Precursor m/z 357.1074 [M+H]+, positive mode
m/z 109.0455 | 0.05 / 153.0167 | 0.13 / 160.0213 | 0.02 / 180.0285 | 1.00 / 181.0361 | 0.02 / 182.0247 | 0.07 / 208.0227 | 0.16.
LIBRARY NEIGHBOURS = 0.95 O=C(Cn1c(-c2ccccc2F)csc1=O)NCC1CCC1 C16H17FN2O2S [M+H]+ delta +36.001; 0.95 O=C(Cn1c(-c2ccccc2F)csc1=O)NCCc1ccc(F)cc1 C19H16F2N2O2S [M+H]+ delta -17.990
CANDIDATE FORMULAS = C19H17FN2O2S (+1.8 ppm), C9H15F3N8O2S (+2.9 ppm), C9H18F2N8OS2 (-3.3 ppm), C14H13ClN10 (-3.4 ppm), C8H17ClF4N6O3 (+4.1 ppm); 113 CHNOPSFCl formulas within 10 ppm
FORMULA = C19H17FN2O2S
PRECURSOR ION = C19H18FN2O2S+
FRAGMENTS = 208.0227 C10H7FNOS+, 180.0285 C9H7FNS+, 109.0455 C7H6F+
SMILES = CCc1ccc(NC(=O)Cn2c(-c3cccc(F)c3)csc2=O)cc1
NAME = N-(4-ethylphenyl)-2-[4-(3-fluorophenyl)-2-oxo-2,3-dihydro-1,3-thiazol-3-yl]acetamide
INSTRUMENT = Bruker timsTOF Pro 2
COLLISION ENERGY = 40 eV
CCS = 184.5
